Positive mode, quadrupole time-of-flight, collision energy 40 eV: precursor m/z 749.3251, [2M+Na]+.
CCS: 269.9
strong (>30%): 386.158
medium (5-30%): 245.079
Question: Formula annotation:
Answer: C19H25NO6
Question: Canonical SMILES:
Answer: c12cccc(OCC(=O)N(CC(=O)O)C3CCOCC3)c1OC(C)(C)C2
Question: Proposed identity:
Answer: 2-{2-[(2,2-dimethyl-2,3-dihydro-1-benzofuran-7-yl)oxy]-N-(oxan-4-yl)acetamido}acetic acid
